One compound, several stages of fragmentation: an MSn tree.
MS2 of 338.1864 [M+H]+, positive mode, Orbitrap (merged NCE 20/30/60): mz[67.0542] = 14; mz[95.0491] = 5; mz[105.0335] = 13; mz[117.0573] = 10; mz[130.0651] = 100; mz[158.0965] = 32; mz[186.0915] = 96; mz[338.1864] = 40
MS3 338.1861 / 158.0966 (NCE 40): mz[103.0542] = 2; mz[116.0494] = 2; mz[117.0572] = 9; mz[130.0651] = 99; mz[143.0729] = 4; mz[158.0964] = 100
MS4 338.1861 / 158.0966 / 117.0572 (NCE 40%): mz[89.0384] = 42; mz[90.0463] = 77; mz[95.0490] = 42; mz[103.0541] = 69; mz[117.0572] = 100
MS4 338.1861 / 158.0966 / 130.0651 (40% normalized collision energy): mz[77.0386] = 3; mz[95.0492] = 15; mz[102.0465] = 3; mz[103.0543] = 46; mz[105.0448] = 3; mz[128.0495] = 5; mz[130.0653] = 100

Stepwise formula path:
C20H24N3O2+, minus C9H12N2O2 gives C11H12N+, minus C3H5 gives C8H7N+
C20H24N3O2+, minus C9H12N2O2 gives C11H12N+, minus C2H4 gives C9H8N+
Q: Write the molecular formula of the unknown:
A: C20H23N3O2
Q: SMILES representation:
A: c1ccccc1-c1cc(CCCN(C)C(=O)C2(C#N)CCCC2)on1
